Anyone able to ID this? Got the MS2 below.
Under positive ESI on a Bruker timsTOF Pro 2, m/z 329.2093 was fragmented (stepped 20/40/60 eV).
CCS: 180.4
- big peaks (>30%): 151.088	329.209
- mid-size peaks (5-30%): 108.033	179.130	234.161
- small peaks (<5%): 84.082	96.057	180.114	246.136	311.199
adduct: [M+H]+
neutral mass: 328.2012
precursor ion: C17H25N6O+
fragments: 234.161 C13H20N3O+, 179.130 C9H15N4+, 151.088 C8H11N2O+
diagnostic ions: 84.082 = tetrahydropyridinium (piperidine type)
formula: C17H24N6O
rdbe: 9
groups: amide; piperidine; pyrazole
smiles: C1(Nc2cccnn2)CCN(C(=O)c2cc(CC(C)C)n[nH]2)CC1
